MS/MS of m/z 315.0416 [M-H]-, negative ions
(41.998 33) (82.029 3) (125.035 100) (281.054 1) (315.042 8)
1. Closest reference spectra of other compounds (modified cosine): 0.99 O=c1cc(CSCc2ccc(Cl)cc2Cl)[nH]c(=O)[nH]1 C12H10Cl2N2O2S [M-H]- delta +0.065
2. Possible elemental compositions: C18H14ClFS (0.0 ppm), C13H11F3N2O2S (-1.4 ppm), C10H12N4O6S (+3.5 ppm), C12H9N6O3P (+4.8 ppm); 41 CHNOPSFCl formulas within 5 ppm
3. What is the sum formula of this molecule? C13H11F3N2O2S
4. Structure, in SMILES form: O=c1cc(CSCc2cccc(C(F)(F)F)c2)[nH]c(=O)[nH]1
5. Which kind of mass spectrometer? Orbitrap ID-X
6. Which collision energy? merged NCE 15/20/60
